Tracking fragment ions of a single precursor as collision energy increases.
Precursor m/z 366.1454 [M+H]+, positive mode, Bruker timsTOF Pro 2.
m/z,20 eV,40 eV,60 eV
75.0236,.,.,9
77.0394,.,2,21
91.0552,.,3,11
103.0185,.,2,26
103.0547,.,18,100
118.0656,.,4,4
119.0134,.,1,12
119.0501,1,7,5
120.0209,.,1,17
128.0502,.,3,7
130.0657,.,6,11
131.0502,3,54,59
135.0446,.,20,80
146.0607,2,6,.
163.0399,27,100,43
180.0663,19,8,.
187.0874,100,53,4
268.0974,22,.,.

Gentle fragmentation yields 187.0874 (C11H11N2O+) as the main ion, while stronger fragmentation makes 103.0547 (C8H7+) the main ion.
Key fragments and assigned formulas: 268.0974 C16H14NO3+; 187.0874 C11H11N2O+; 180.0663 C9H10NO3+; 163.0399 C9H7O3+; 135.0446 C8H7O2+; 131.0502 C9H7O+; 130.0657 C9H8N+; 119.0134 C7H3O2+. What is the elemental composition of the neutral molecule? C20H19N3O4. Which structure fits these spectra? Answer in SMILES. COC(=O)c1cccc(C(=O)NC(Cc2nc(C)no2)c2ccccc2)c1.
